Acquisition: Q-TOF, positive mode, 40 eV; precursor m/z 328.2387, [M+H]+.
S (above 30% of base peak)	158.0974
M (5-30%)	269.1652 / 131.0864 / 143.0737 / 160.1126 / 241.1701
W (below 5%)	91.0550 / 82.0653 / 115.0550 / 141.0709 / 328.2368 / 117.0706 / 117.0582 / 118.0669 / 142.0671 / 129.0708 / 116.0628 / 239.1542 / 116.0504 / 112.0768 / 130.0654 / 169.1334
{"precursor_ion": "C20H30N3O+", "formula": "C20H29N3O", "smiles": "CC(C)NC(=O)C1CCN(Cc2ccccc2C(C)(C)C#N)CC1", "name": "1-{[2-(1-cyano-1-methylethyl)phenyl]methyl}-N-(propan-2-yl)piperidine-4-carboxamide"}
